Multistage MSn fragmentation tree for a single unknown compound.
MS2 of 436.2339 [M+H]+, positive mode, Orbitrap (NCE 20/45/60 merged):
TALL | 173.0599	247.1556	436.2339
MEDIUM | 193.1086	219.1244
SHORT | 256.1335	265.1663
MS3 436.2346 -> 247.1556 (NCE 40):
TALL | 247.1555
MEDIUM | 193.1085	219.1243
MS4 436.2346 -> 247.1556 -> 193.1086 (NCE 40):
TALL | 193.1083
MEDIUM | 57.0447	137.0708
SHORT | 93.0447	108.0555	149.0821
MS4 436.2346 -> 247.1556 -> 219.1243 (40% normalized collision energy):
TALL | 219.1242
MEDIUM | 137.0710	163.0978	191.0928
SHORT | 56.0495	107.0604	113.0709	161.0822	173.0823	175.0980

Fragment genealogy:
C24H30N5O3+ -(C11H11NO2)-> C13H19N4O+ -(C4H6)-> C9H13N4O+
C24H30N5O3+ -(C11H11NO2)-> C13H19N4O+ -(C2H4)-> C11H15N4O+
Formula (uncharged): C24H29N5O3
Structure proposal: CCc1ccc2occ(C(=O)NC3CCCN(c4cc(N5CCOCC5)ncn4)C3)c2c1
